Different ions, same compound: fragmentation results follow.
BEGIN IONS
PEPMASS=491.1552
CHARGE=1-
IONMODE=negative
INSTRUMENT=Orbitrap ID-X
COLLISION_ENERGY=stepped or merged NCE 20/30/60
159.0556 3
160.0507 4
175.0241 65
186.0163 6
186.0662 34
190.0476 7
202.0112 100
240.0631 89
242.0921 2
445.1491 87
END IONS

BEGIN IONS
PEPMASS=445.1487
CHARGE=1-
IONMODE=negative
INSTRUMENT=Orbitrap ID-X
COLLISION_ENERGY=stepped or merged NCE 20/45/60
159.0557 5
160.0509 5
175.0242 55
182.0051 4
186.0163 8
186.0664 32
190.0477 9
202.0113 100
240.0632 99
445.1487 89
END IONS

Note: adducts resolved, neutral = 446.1570 from 491.1552 as [M+HCOO]-; 446.1560 from 445.1487 as [M-H]-.
1. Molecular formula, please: C22H21F3N4O3
2. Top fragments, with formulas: from the [M+HCOO]- precursor, 445.1491 C22H20F3N4O3-
3. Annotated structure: COc1ccc(C(F)(F)F)cc1NC(=O)C1CCCN(c2ccc(-c3ccco3)nn2)C1
